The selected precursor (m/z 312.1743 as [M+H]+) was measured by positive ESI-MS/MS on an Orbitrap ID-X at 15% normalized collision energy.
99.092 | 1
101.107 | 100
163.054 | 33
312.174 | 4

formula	C15H25N3O2S
fragments	163.054 C5H11N2O2S+, 101.107 C5H13N2+
smiles	CCC(CNS(=O)(=O)N1CCN(C)CC1)c1ccccc1
